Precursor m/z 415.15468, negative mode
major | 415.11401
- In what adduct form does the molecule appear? [M+Cl]-
- Candidate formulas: C15H29ClF4N2O2 (-0.2 ppm), C21H24N4O3 (+1.2 ppm), C13H25F5N4O3 (+1.6 ppm), C18H25FN4O4 (-1.9 ppm); 35 CHNOPSFCl formulas within 5 ppm
- What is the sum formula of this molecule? C21H24N4O3
- Which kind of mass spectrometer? Orbitrap ID-X
- Energy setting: NCE 20%
